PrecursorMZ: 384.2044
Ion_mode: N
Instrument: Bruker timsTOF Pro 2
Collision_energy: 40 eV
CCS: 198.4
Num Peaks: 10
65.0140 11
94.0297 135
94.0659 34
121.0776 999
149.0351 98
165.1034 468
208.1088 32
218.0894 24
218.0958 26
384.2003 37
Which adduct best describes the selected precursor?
[M-H]-
Monoisotopic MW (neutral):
385.2114
Formula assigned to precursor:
C20H26N5O3-
Which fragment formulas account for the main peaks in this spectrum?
165.1034 C9H13N2O-; 149.0351 C7H5N2O2-; 121.0776 C7H9N2-
Identify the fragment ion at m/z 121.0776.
C7H9N2-
What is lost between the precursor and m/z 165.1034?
C11H13N3O2
What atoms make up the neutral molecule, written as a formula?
C20H27N5O3
Unsaturation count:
10
Substructures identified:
amide, aniline nitrogen, pyridine, morpholine, pyrazole
Inferred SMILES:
CC1Cc2c(nn(C)c2C(=O)NCc2cccnc2N2CCOCC2)C(C)O1
